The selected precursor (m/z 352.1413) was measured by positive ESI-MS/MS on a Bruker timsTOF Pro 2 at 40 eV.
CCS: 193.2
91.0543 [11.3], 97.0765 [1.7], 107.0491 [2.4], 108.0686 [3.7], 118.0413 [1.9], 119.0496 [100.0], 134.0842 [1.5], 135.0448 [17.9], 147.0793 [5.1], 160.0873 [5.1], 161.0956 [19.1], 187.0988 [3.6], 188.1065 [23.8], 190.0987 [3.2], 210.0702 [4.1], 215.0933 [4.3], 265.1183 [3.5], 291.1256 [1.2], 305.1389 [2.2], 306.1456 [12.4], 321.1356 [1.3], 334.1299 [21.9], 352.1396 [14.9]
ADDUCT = [M+H]+
FORMULA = C18H17N5O3
FRAGMENTS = 334.1299 C18H16N5O2+; 306.1456 C18H18N4O+; 160.0873 C9H10N3+; 119.0496 C8H7O+; 91.0543 C7H7+
SMILES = Cc1cc(C)n(-c2ccc(NC(=O)c3ccc(C)c([N+](=O)[O-])c3)cn2)n1
